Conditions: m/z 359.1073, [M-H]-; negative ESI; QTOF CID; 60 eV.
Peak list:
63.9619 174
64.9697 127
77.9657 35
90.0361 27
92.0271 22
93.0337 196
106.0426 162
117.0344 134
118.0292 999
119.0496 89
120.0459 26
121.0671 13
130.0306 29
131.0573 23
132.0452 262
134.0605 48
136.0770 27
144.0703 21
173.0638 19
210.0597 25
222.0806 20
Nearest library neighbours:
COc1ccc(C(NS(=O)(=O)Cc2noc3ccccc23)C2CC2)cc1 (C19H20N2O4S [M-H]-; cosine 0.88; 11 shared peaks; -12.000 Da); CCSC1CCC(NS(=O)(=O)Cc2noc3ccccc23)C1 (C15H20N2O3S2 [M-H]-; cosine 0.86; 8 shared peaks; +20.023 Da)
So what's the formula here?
C18H20N2O4S
Assign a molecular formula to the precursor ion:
C18H19N2O4S-
Note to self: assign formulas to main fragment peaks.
132.0452 C8H6NO-; 118.0292 C7H4NO-; 106.0426 C7H6O-; 93.0337 C6H5O-; 63.9619 O2S-
Connectivity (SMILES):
CCOc1cccc(C(C)NS(=O)(=O)Cc2noc3ccccc23)c1
